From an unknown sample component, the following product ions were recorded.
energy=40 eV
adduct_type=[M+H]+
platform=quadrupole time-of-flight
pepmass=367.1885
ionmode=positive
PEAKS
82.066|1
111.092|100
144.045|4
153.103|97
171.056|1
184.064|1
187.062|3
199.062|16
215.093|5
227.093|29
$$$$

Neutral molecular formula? C19H22N6O2. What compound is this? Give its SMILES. C1CC2CNC(=O)CC1N2Cc1nnc2n(CC)c(=O)c3ccccc3n12.
